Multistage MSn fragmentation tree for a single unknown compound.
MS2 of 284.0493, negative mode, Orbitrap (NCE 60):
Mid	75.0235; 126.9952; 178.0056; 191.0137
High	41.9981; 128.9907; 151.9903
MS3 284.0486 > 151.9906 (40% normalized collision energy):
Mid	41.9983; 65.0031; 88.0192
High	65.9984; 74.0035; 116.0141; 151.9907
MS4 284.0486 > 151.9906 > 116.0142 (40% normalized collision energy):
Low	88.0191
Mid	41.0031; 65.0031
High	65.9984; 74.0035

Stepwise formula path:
C13H12ClFNO3- -(C6H9FO2)-> C7H3ClNO- -(ClH)-> C7H2NO-
1. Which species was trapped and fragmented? [M-H]-
2. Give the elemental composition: C13H13ClFNO3
3. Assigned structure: O=C(NC1(C(=O)O)CCCC1)c1cc(Cl)ccc1F
